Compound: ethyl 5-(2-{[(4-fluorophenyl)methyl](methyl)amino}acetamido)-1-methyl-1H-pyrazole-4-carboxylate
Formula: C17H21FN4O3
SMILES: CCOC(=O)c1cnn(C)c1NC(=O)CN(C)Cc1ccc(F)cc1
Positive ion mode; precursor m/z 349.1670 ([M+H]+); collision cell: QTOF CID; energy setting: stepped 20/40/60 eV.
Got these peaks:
idx,m/z (Th),RelativeIntensity,annotation
1,83.0293,0.064,
2,109.0451,1.000,C7H6F+
3,152.0874,0.131,C9H11FN+
4,303.1256,0.096,C15H16FN4O2+
5,349.1677,0.058,C17H22FN4O3+
